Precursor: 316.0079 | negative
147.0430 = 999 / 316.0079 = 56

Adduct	[M-H]-
Neutral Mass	317.0164
Formula	C14H12BrN3O
Groups	benzene ring; furan; pyrazole; aryl bromide
Smiles	Brc1ccc(CNc2cc(-c3ccco3)[nH]n2)cc1
Instrument	Orbitrap ID-X
Collision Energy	NCE 30
